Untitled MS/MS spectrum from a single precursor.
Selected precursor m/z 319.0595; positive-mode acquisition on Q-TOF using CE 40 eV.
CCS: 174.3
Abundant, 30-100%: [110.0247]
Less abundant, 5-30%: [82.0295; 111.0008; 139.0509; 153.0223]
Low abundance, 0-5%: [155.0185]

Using [M+H]+, the arithmetic 319.0595 - 1.0073 gives 318.0522 Da for M.
Considering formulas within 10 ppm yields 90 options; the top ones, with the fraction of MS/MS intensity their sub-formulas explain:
C11H14N2O7S +0.2 ppm, 100%
C9H8F2N6O5 -0.6 ppm, 100%
C14H11ClN4O3 +0.8 ppm, 100%
C13H11N4O4P +1.4 ppm, 100%
C12H7FN6O4 +3.0 ppm, 100%
Fragments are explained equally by C14H11ClN4O3 and C11H14N2O7S; identified formula C14H11ClN4O3 (+0.8 ppm, RDBE 11).
Top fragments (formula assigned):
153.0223 C7H6ClN2+, loss of C7H6N2O3
139.0509 C6H7N2O2+, loss of C8H5ClN2O
111.0008 C6H4Cl+, loss of C8H8N4O3
110.0247 C5H4NO2+, loss of C9H8ClN3O
82.0295 C4H4NO+, loss of C10H8ClN3O2
Explained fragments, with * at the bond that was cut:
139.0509 *CNC(=O)c1cc(C)no1
111.0008 *c1ccc(Cl)cc1
110.0247 *C(=O)c1cc(C)no1
82.0295 *c1cc(C)no1
The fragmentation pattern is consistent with Cc1cc(C(=O)NCc2nc(-c3ccc(Cl)cc3)no2)on1, formula C14H11ClN4O3.
